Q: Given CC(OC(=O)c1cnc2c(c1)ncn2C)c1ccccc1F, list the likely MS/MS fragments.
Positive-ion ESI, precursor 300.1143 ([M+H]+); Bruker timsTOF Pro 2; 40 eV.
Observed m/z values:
|idx|ProductMz|INTENSITY|annotation|
|---|---|---|---|
|1|93.045|34||
|2|132.056|205||
|3|134.072|132||
|4|178.062|1000|C8H8N3O2+|
